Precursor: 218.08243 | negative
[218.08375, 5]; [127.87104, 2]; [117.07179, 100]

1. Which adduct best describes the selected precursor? [M-H]-
2. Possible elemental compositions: C12H13NO3 (+0.7 ppm), C10H15F2NS (+1.7 ppm), C7H14ClN5O (+4.6 ppm); 4 CHNOPSFCl formulas within 5 ppm
3. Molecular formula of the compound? C12H13NO3
4. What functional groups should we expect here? carboxylic acid, lactam, benzene ring
5. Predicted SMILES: CN1C(=O)CC(C(=O)O)C1c1ccccc1
6. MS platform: Orbitrap ID-X
7. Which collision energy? NCE 30%
